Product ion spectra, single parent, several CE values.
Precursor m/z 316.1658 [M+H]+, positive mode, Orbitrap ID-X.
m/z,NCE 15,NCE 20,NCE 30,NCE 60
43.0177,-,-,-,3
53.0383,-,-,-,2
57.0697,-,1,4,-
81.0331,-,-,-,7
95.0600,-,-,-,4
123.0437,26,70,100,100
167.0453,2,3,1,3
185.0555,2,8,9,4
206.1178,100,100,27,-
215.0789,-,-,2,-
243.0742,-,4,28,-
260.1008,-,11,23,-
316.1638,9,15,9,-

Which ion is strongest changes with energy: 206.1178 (C12H16NO2+) at the low end, 123.0437 (C7H7O2+) at the high end.
Fragments	260.1008 C13H14N3O3+; 243.0742 C13H11N2O3+; 206.1178 C12H16NO2+; 123.0437 C7H7O2+
Formula	C17H21N3O3
Smiles	Cc1ccc(OC2CCCN(C(=O)c3cc(C)oc3C)C2)nn1
